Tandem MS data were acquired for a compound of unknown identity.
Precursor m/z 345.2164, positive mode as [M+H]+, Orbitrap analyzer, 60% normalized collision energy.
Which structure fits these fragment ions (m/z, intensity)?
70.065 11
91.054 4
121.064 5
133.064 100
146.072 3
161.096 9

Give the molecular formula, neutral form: C20H28N2O3. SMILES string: COc1ccc(C2(C(=O)N3CCC(N(C)C(C)=O)CC3)CCC2)cc1.
